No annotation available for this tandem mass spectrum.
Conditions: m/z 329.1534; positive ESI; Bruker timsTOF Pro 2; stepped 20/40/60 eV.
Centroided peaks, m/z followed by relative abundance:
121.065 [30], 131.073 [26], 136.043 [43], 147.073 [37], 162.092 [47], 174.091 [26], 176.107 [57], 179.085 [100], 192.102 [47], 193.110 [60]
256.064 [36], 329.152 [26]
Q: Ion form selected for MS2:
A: [M+H]+
Q: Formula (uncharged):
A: C15H24N2O4S
Q: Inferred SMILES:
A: CCN(CC)S(=O)(=O)N1CCOC(c2cccc(OC)c2)C1
